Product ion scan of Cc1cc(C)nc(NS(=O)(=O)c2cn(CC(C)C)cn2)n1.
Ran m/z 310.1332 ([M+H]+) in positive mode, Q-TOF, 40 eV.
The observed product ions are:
187.054 [999]; 130.991 [467]; 84.081 [275]; 123.092 [189]; 87.002 [124]; 96.081 [123]; 125.108 [115]; 123.079 [114]; 69.045 [105]; 124.088 [104]; 114.997 [65]; 186.034 [63]; 67.030 [62]; 189.051 [60]; 68.050 [54]; 95.061 [43]
CCS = 172.7
